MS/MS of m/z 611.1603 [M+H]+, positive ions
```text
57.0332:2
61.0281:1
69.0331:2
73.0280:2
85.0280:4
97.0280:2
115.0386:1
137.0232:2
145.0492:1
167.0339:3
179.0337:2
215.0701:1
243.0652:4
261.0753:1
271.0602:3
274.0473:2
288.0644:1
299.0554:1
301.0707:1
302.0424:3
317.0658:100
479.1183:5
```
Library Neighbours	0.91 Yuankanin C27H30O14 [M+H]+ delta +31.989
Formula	C27H30O16
Neutral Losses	C5H8O4 (an anhydropentose) to 479.1183
Class	Flavonoids / Flavonoid glycosides
Smiles	COc1cc(O)c2c(=O)c(OC3OC(CO)C(O)C(O)C3OC3OCC(O)C(O)C3O)c(-c3ccc(O)c(O)c3)oc2c1
Instrument	Orbitrap ID-X
Collision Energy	NCE 15/20/60 merged
